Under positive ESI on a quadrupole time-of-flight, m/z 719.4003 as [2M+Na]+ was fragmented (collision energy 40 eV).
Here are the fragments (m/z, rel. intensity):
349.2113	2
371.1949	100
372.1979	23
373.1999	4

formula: C19H28N2O4
fragments: 371.1949 C19H28N2NaO4+
